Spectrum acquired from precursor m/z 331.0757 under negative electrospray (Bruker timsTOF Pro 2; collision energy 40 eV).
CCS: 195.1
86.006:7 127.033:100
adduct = [M-H]-
neutral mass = 332.0831
formula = C16H16N2O4S
precursor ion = C16H15N2O4S-
smiles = O=C(O)c1csc(CCNC(=O)C2CCOc3ccccc32)n1
